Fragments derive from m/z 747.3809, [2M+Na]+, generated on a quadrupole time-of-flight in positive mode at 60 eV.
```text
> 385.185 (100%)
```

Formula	C18H26N4O4
Precursor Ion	C36H52N8NaO8+
